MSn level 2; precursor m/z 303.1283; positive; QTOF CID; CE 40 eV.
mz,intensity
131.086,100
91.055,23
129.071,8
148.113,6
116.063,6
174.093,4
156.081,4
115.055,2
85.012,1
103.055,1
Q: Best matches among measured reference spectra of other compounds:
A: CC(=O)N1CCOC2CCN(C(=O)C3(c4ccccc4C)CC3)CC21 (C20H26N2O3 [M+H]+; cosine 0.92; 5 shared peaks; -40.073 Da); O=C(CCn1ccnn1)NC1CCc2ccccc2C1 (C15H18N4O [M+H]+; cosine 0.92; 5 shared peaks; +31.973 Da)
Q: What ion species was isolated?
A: [M+H]+
Q: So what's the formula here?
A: C15H18N4OS
Q: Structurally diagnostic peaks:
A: 91.055 = benzyl/tropylium
Q: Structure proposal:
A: CC(NC(=O)N1Cc2ccccc2CC1C)c1csnn1
Q: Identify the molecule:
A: 3-methyl-N-[1-(1,2,3-thiadiazol-4-yl)ethyl]-1,2,3,4-tetrahydroisoquinoline-2-carboxamide
